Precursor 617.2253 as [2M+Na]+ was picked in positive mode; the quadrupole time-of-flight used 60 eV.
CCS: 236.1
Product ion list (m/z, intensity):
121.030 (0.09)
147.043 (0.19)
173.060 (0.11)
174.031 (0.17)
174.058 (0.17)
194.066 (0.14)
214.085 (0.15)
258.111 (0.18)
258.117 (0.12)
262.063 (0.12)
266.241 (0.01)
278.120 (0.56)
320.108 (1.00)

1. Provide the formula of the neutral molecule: C15H17F2NO3
2. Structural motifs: amide; benzene ring; morpholine
3. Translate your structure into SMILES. O=C(c1ccccc1OC(F)F)N1CCOC2(CCC2)C1
